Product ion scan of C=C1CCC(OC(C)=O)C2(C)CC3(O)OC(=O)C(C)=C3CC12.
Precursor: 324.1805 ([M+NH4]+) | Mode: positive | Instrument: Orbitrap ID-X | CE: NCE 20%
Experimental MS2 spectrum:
>30%: 229.1227
5-30%: 219.1383 / 247.1332 / 307.1551
<5%: 187.0757 / 201.1272
